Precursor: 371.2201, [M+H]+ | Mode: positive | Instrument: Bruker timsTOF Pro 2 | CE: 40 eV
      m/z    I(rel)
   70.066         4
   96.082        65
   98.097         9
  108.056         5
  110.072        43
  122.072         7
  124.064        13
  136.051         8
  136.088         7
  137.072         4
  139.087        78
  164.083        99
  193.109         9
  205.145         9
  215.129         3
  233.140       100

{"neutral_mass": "370.2117", "formula": "C19H26N6O2", "precursor_ion": "C19H27N6O2+", "fragments": "233.140 C12H17N4O+; 164.083 C8H10N3O+; 139.087 C7H11N2O+; 110.072 C5H8N3+; 96.082 C6H10N+", "smiles": "CN(C)c1ncccc1OC1CCN(C2CCN(c3cnn(C)c3)C2=O)C1"}
